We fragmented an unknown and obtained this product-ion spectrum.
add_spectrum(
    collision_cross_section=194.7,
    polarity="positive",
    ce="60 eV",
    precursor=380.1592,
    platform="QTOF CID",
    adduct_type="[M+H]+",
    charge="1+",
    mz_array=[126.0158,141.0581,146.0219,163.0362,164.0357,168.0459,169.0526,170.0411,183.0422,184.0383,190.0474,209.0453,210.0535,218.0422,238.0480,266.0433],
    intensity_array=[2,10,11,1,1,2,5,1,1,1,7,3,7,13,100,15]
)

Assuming [M+H]+, subtracting the adduct gives 380.1592 - 1.0073 = 379.1519 Da for the neutral.
Candidate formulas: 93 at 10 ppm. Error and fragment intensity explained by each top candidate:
C14H18FN9O3 +0.7 ppm, 99%
C19H20F3N3O2 +3.1 ppm, 100%
C17H17N9O2 +3.7 ppm, 100%
C13H22FN5O7 +4.2 ppm, 99%
Same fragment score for C19H20F3N3O2 and C17H17N9O2; reported formula C19H20F3N3O2 (error +3.1 ppm, RDBE 10).
Fragment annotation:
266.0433 C13H7F3NO2+, loss of C6H14N2
238.0480 C12H7F3NO+, loss of C7H14N2O
210.0535 C11H7F3N+, loss of C8H14N2O2
169.0526 C11H7NO+, loss of C8H14F3N2O
146.0219 C6H3F3N+, loss of C13H18N2O2
Substructures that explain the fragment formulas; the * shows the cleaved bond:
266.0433 *C(=O)c1ccc(Oc2ccc(C(F)(F)F)cn2)cc1
238.0480 *c1ccc(Oc2ccc(C(F)(F)F)cn2)cc1
169.0526 *c1ccc(Oc2ccc(*)cn2)cc1
146.0219 *c1ccc(C(F)(F)F)cn1
On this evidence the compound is 2-methyl-1-(4-{[5-(trifluoromethyl)pyridin-2-yl]oxy}benzoyl)piperidin-4-amine (C19H20F3N3O2), SMILES C1CN(C(=O)c2ccc(Oc3ccc(C(F)(F)F)cn3)cc2)C(C)CC1N.
